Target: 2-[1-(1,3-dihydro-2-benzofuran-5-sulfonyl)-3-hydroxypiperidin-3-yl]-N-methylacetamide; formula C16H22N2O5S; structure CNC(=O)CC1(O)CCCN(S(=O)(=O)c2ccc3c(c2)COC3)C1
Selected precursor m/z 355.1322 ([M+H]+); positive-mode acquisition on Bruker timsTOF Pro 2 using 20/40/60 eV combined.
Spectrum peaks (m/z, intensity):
m/z, norm. int., Annotation
81.0705, 3, C6H9+
89.0395, 3, C7H5+
91.0549, 28, C7H7+
94.0658, 4, C6H8N+
96.0817, 6, C6H10N+
119.0497, 25, C8H7O+
122.0609, 2, C7H8NO+
126.0919, 11, C7H12NO+
138.0921, 3, C8H12NO+
147.0563, 7, 
183.0117, 16, C8H7O3S+
278.0852, 30, C14H16NO3S+
280.1020, 4, C14H18NO3S+
337.1223, 100, C16H21N2O4S+
355.1330, 12, C16H23N2O5S+
Collision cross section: 180.4
